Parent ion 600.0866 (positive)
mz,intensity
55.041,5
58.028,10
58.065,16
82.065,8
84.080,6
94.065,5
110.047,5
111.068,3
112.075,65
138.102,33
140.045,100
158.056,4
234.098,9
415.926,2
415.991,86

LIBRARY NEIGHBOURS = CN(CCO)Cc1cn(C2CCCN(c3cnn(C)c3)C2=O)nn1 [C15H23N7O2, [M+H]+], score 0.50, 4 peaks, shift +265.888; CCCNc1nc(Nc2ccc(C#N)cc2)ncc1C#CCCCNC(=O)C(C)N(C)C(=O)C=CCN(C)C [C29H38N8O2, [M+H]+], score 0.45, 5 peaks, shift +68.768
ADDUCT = [M]+
FORMULA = C24H24BrClN9O3+
DIAGNOSTIC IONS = 58.065 = dimethyliminium
SMILES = C(C=CC(=O)Nc1cc2c(Nc3ccc(Cl)c(Br)c3)ncnc2cn1)[N+](C)(C)Cc1c([N+](=O)[O-])ncn1C
NAME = Tarloxotinib
INSTRUMENT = Orbitrap ID-X
COLLISION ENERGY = 30% (normalized)
